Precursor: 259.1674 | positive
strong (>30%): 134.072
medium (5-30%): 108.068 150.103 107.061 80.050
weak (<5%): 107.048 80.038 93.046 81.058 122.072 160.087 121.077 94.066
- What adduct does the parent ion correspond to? [M+H]+
- Elemental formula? C13H18N6
- Formula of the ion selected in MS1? C13H19N6+
- Formula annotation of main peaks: 150.103 C8H12N3+, 134.072 C7H8N3+, 108.068 C6H8N2+, 107.061 C6H7N2+, 107.048 C5H5N3+, 80.038 C4H4N2+
- Connectivity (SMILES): Cc1nc(C2CN(c3cc(C(C)C)ncn3)C2)n[nH]1
- Compound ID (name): 4-[3-(5-methyl-1H-1,2,4-triazol-3-yl)azetidin-1-yl]-6-(propan-2-yl)pyrimidine
- MS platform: Bruker timsTOF Pro 2
- Collision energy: 60 eV
- CCS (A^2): 167.5
